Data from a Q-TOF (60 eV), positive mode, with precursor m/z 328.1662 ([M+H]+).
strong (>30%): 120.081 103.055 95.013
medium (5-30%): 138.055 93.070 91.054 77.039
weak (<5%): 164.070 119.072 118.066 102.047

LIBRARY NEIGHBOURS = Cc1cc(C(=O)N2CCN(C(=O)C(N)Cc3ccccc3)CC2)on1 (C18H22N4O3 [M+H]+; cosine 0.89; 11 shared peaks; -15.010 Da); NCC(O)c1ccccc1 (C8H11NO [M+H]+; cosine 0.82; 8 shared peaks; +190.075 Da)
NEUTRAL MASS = 327.1583
FORMULA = C18H21N3O3
FRAGMENTS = 120.081 C8H10N+; 103.055 C8H7+; 95.013 C5H3O2+; 93.070 C7H9+; 77.039 C6H5+
SMILES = NC(Cc1ccccc1)C(=O)N1CCN(C(=O)c2ccco2)CC1
